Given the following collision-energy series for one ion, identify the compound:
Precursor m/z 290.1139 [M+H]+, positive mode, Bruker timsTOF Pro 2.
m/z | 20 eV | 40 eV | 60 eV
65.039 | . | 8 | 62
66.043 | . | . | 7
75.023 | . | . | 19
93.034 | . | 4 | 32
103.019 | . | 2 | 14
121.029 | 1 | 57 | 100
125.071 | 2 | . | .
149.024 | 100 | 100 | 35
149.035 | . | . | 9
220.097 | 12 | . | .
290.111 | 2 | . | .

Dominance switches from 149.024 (C8H5O3+) to 121.029 (C7H5O2+) across the collision energy range.
For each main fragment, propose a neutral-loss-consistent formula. 220.097 C12H14NO3+, 149.024 C8H5O3+, 121.029 C7H5O2+, 103.019 C7H3O+, 93.034 C6H5O+, 75.023 C6H3+
Composition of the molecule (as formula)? C14H15N3O4
What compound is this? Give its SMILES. CC(C)C(NC(=O)c1ccc(C(=O)O)cc1)c1ncon1
